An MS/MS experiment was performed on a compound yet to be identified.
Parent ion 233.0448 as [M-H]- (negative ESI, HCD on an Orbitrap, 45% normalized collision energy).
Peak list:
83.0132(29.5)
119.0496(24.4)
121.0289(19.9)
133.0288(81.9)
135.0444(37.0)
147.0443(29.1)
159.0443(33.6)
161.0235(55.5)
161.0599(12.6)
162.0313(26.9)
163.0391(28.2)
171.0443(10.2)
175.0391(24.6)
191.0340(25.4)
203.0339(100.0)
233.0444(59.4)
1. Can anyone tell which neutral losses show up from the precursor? CH2O (formaldehyde) to 203.0339
2. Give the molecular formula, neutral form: C12H10O5
3. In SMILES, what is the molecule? CC(=O)c1cc2c(CO)cc(O)cc2oc1=O
4. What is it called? Armillarisin A
